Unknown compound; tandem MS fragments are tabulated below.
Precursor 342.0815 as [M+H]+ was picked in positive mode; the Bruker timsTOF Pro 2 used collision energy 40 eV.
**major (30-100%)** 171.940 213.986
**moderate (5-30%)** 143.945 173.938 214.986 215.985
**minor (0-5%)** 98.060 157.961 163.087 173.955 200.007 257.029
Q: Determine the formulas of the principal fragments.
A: 213.986 C8H9BrNO+; 171.940 C5H3BrNO+; 143.945 C4H3BrN+
Q: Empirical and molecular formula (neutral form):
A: C14H20BrN3O2
Q: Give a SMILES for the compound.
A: CC(C)n1cc(Br)cc1C(=O)N1CCOC2(CNC2)C1
